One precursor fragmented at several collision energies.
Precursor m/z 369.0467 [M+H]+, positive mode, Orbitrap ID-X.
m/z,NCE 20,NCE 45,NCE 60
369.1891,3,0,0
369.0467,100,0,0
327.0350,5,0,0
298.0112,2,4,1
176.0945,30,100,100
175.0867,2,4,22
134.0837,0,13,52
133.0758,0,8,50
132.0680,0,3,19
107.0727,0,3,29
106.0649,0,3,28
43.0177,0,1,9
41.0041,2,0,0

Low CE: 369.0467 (C16H15ClFN2O3S+) most intense. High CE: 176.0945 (C10H12N2O+) most intense.
- Fragment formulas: 176.0945 C10H12N2O+; 175.0867 C10H11N2O+; 134.0837 C8H10N2+; 133.0758 C8H9N2+; 132.0680 C8H8N2+; 107.0727 C7H9N+; 106.0649 C7H8N+
- Based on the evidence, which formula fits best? C16H14ClFN2O3S
- Structure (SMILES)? N1(C(C)=O)Cc2ccc(NS(=O)(=O)c3cc(F)cc(Cl)c3)cc2C1
